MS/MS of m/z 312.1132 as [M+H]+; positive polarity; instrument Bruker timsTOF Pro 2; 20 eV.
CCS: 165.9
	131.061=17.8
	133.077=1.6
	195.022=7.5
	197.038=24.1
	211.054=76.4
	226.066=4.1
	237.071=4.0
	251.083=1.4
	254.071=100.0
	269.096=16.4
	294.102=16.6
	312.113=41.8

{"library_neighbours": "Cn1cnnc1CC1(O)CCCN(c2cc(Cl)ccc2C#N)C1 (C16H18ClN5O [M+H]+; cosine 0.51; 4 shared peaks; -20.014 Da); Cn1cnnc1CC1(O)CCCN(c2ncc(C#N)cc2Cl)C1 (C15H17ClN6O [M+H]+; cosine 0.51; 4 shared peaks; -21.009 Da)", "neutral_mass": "311.1052", "formula": "C12H17N5O3S", "neutral_losses": "H2O (water) to 294.102", "smiles": "CC(CO)N(C)S(=O)(=O)c1cccc(-c2nnnn2C)c1"}
